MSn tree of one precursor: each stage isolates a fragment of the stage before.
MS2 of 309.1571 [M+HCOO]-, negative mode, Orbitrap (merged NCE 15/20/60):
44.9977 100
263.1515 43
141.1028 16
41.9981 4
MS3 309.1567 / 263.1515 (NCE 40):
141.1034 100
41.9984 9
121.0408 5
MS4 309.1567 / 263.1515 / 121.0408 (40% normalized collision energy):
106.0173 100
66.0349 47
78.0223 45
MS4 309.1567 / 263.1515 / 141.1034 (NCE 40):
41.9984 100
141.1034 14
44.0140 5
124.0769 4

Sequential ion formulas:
C14H21N4O4-, minus CH2O2 gives C13H19N4O2-, minus C7H14N2O gives C6H5N2O-
C14H21N4O4-, minus CH2O2 gives C13H19N4O2-, minus C6H6N2O gives C7H13N2O-
{"formula": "C13H20N4O2", "smiles": "C(C(=O)NC1(C(N)=O)CCCCC1)c1cnn(C)c1"}
